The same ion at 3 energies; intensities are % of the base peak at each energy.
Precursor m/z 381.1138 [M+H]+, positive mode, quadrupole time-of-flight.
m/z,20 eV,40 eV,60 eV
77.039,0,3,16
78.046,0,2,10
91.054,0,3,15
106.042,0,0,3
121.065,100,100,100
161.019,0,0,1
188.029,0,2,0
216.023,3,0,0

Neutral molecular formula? C18H16N6O2S. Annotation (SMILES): c1cccc2c1nc(SCC(=O)NCc1ccc(OC)cc1)n1nnnc21. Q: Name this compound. N-[(4-methoxyphenyl)methyl]-2-{[1,2,3,4]tetrazolo[1,5-c]quinazolin-5-ylsulfanyl}acetamide.
